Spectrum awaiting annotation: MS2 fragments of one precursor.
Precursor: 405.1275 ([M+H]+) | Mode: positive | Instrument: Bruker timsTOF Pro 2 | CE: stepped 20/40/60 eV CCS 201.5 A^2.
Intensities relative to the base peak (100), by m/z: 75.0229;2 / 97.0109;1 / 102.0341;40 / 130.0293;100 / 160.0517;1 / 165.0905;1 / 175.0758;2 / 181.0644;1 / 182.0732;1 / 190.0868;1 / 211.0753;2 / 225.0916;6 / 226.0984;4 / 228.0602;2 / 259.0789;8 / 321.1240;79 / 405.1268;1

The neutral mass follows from [M+H]+ as 405.1275 - 1.0073 = 404.1202 Da.
Accurate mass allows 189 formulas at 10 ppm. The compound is C23H20N2O3S (+1.9 ppm, 15 rings plus double bonds).
Working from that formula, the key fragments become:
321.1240 C19H17N2O3+, loss of C4H4S
259.0789 C15H15O2S+, loss of C8H6N2O
130.0293 C8H4NO+, loss of C15H17NO2S
102.0341 C7H4N+, loss of C16H17NO3S
Interpreted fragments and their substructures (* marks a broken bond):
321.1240 *C1c2cc(OC)c(OC)cc2CCN1C(=O)c1ccc(C#N)cc1
259.0789 *CCc1cc(OC)c(OC)cc1C(*)c1cccs1
130.0293 *C(=O)c1ccc(C#N)cc1
102.0341 *c1ccc(C#N)cc1
Conclusion: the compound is COc1cc2c(cc1OC)C(c1cccs1)N(C(=O)c1ccc(C#N)cc1)CC2, formula C23H20N2O3S.
